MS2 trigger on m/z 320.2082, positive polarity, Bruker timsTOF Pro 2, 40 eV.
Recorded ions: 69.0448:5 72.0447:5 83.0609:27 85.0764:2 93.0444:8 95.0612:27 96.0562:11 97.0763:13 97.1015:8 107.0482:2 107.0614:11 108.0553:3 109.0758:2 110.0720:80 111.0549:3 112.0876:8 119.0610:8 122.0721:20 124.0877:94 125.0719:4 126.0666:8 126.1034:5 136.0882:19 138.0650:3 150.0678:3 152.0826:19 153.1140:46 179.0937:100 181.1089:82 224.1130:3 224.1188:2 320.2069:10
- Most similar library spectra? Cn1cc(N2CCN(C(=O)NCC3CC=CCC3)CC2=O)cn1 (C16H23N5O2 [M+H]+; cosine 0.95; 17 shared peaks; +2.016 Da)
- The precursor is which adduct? [M+H]+
- If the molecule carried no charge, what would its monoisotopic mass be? 319.2008
- Assigned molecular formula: C16H25N5O2
- What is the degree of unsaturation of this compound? 7
- Functional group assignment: lactam; urea; piperazine; pyrazole
- What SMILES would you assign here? CC1CCC(NC(=O)N2CCN(c3cnn(C)c3)C(=O)C2)CC1
